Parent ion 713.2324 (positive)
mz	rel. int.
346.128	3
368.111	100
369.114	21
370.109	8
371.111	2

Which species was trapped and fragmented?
[2M+Na]+
Monoisotopic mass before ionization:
345.1210
Molecular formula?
C16H21F2NO3S
MS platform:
Bruker timsTOF Pro 2
CE:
20/40/60 eV combined
CCS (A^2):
253.8
